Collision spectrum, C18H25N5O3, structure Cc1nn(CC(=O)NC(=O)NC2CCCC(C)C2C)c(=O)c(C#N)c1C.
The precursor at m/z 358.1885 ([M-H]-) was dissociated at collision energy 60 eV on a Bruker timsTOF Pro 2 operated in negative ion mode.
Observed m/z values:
Strong (above 30% of base peak) | 119.0252 [C6H3N2O-] 143.0489
Medium (5-30%) | 92.0140 118.0297 [C7H4NO-] 132.0329 133.0408 [C7H5N2O-] 142.0413 [C8H4N3-] 146.0362 [C7H4N3O-] 147.0200 147.0438 162.0680 [C8H8N3O-] 205.0727 [C9H9N4O2-]
CCS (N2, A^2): 197.4
